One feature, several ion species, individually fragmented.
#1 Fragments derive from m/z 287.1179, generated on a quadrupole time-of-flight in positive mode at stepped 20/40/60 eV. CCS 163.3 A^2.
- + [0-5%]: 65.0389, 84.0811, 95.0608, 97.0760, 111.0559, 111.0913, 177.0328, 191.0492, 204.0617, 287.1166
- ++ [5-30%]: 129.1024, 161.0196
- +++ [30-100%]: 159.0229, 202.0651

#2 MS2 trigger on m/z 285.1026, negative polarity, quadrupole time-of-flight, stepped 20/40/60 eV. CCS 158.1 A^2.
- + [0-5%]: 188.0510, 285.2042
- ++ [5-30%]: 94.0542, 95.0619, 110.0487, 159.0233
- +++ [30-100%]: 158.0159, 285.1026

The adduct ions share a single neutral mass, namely 286.1106 from 287.1179 as [M+H]+, 286.1099 from 285.1026 as [M-H]-.
Which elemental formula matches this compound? C11H18N4O3S. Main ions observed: from the [M+H]+ precursor, 202.0651 C7H12N3O2S+, 159.0229 C5H7N2O2S+, 129.1024 C6H13N2O+, 97.0760 C5H9N2+, 95.0608 C5H7N2+. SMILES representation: Cc1n[nH]c(C)c1S(=O)(=O)N(C)CC(=O)NC1CC1.
